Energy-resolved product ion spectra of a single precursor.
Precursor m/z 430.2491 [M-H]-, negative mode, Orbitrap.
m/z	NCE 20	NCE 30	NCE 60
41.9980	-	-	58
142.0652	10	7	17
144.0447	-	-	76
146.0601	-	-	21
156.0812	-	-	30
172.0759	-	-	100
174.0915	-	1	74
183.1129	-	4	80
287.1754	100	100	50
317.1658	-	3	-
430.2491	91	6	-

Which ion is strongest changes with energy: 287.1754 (C17H23N2O2-) at the low end, 172.0759 (C11H10NO-) at the high end.
fragments	287.1754 C17H23N2O2-, 183.1129 C9H15N2O2-, 174.0915 C11H12NO-, 172.0759 C11H10NO-, 156.0812 C11H10N-, 146.0601 C9H8NO-, 144.0447 C9H6NO-, 142.0652 C10H8N-
formula	C27H33N3O2
smiles	CC(C)CCNC(=O)C1(C)CCc2ccccc2C(=O)N1CCc1c[nH]c2ccccc12
